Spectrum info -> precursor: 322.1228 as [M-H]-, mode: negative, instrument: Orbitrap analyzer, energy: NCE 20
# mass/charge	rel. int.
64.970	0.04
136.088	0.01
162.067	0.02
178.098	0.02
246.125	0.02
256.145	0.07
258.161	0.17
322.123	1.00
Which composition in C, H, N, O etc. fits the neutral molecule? C15H21N3O3S
SMILES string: Cc1c(NC(=O)C2CC23CCS(=O)(=O)CC3)n[nH]c1C1CC1
